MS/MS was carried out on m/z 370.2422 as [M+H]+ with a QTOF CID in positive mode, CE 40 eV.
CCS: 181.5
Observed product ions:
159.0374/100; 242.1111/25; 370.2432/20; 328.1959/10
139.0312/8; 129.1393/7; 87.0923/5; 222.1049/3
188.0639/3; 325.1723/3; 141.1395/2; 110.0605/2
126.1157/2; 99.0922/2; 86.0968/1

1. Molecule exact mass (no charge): 369.2340
2. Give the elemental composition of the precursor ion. C18H30F2N5O+
3. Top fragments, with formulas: 328.1959 C15H24F2N5O+; 242.1111 C11H14F2N3O+; 159.0374 C6H5F2N2O+; 139.0312 C6H4FN2O+; 129.1393 C7H17N2+; 87.0923 C4H11N2+
4. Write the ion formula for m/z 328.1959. C15H24F2N5O+
5. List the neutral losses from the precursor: C3H6 (propene) to 328.1959
6. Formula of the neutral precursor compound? C18H29F2N5O
7. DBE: 6
8. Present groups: amide; tertiary amine; piperidine; piperazine; pyrazole
9. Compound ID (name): 1-{1-[1-(2,2-difluoroethyl)-1H-pyrazole-5-carbonyl]piperidin-4-yl}-4-(propan-2-yl)piperazine
10. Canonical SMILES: CC(C)N1CCN(C2CCN(C(=O)c3ccnn3CC(F)F)CC2)CC1
